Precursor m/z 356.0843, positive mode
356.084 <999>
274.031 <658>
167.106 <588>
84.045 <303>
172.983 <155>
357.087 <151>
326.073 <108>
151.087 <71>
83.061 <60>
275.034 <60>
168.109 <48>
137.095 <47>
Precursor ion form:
[M+H]+
Formula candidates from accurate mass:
C18H11F2N3O3 (+0.5 ppm), C15H18ClN3O3S (+3.6 ppm), C18H14ClF4N (+5.4 ppm); 116 CHNOPSFCl formulas within 10 ppm
Formula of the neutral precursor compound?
C15H18ClN3O3S
MS2 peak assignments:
326.073 C14H17ClN3O2S+; 274.031 C11H13ClNO3S+; 172.983 C7H6ClOS+; 151.087 C8H11N2O+; 84.045 C4H6NO+; 83.061 C4H7N2+
What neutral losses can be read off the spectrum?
CH2O (formaldehyde) to 326.073
Present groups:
sulfonamide; benzene ring; pyrazole; aryl chloride
Which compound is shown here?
3-chloro-2-methyl-N-[(2R,3S)-2-(1-methyl-1H-pyrazol-4-yl)oxolan-3-yl]benzene-1-sulfonamide
Compound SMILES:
c1ccc(S(=O)(=O)NC2CCOC2c2cnn(C)c2)c(C)c1Cl
MS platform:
Bruker timsTOF Pro 2
Energy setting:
20 eV
CCS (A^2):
182.8
